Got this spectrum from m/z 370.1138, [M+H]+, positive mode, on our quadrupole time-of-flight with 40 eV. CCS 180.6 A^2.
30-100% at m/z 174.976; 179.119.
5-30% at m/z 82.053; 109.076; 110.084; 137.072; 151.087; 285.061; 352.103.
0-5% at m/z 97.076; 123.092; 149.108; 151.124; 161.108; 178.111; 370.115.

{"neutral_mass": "369.1056", "precursor_ion": "C17H19ClF2N3O2+", "formula": "C17H18ClF2N3O2", "rdbe": "9", "groups": "amide, benzene ring, imidazole, aryl fluoride, aryl chloride", "smiles": "CCn1ccnc1C1OCCCC1NC(=O)c1cc(F)c(F)cc1Cl"}
